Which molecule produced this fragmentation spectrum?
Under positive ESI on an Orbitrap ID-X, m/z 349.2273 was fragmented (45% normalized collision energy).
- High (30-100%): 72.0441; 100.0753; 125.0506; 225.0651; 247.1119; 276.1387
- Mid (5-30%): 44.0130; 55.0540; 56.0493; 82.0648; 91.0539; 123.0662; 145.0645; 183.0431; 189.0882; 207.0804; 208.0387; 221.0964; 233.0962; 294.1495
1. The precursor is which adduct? [M+H]+
2. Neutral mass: 348.2202
3. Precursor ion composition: C23H29N2O+
4. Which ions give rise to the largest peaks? 276.1387 C19H18NO+, 247.1119 C18H15O+, 233.0962 C17H13O+, 221.0964 C16H13O+, 100.0753 C5H10NO+, 82.0648 C5H8N+, 72.0441 C3H6NO+, 55.0540 C4H7+
5. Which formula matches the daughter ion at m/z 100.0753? C5H10NO+
6. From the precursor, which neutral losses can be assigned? C4H11N (diethylamine) to 276.1387
7. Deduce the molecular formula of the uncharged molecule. C23H28N2O
8. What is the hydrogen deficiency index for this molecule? 11
9. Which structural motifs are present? amide; secondary amine; benzene ring
10. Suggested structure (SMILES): CCN(CC)C(=O)c1ccc(C(=C2CCNCC2)c2ccccc2)cc1
